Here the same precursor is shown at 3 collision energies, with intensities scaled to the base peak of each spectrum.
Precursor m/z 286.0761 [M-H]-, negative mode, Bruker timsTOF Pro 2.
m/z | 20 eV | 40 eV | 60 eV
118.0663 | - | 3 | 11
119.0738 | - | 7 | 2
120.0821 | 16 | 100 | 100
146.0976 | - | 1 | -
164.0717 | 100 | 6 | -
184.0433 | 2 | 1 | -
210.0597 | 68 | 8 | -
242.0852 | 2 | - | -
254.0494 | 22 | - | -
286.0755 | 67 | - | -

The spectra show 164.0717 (C9H10NO2-) as the strongest signal at low energy, with 120.0821 (C8H10N-) taking its place at high energy.
{"fragments": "254.0494 C11H12NO4S-; 210.0597 C10H12NO2S-; 164.0717 C9H10NO2-; 120.0821 C8H10N-; 118.0663 C8H8N-", "formula": "C12H17NO5S", "smiles": "COCCS(=O)(=O)Nc1cc(C)c(C)cc1C(=O)O"}
